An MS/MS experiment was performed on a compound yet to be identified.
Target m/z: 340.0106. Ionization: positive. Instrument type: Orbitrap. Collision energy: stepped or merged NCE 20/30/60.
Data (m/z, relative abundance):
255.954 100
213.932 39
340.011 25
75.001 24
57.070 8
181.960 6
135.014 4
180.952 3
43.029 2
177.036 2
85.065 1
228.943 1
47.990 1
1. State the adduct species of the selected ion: [M+H]+
2. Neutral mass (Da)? 339.0041
3. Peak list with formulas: 255.954 C8H7BrN3S+; 57.070 C4H9+
4. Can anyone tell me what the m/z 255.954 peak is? C8H7BrN3S+
5. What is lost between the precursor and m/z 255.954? C5H8O
6. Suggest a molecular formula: C13H14BrN3OS
7. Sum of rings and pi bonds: 8
8. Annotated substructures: amide, benzene ring, aryl bromide
9. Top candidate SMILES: s1nc(-c2ccc(Br)cc2)nc1NC(=O)CC(C)C
